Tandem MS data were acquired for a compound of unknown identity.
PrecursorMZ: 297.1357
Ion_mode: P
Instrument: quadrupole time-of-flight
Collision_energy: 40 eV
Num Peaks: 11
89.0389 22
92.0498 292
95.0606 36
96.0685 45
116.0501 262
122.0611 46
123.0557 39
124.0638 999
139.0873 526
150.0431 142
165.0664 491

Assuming [M+H]+, subtracting the adduct gives 297.1357 - 1.0073 = 296.1284 Da for the neutral.
Neutral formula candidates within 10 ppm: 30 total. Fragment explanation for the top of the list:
C13H17FN4O3 -0.2 ppm, 100%
C14H21N2O3P -1.9 ppm, 100%
C15H21ClN2O2 -2.5 ppm, 100%
C16H16N4O2 +3.7 ppm, 100%
Tie-break: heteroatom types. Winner C16H16N4O2 (+3.7 ppm, RDBE 11); runner-up C13H17FN4O3 needs more element kinds.
Proposed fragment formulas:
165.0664 C8H9N2O2+, loss of C8H8N2
150.0431 C7H6N2O2+, loss of C9H11N2
139.0873 C7H11N2O+, loss of C9H6N2O
124.0638 C6H8N2O+, loss of C10H9N2O
123.0557 C6H7N2O+, loss of C10H10N2O
122.0611 C7H8NO+, loss of C9H9N3O
116.0501 C8H6N+, loss of C8H11N3O2
96.0685 C5H8N2+, loss of C11H9N2O2
92.0498 C6H6N+, loss of C10H11N3O2
These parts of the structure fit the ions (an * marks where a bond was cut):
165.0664 *C(=O)Nc1nc(C)ccc1OC
139.0873 *Nc1nc(C)ccc1OC
122.0611 *c1nc(C)ccc1OC
116.0501 *Cc1cccc(C#N)c1
The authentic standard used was 1-[(3-cyanophenyl)methyl]-3-(3-methoxy-6-methylpyridin-2-yl)urea, C16H16N4O2, SMILES COc1ccc(C)nc1NC(=O)NCc1cccc(C#N)c1.
